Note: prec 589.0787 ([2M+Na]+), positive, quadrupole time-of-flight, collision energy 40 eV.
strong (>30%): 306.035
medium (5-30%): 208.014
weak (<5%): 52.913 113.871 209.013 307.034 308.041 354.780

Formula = C11H13N3O2S2
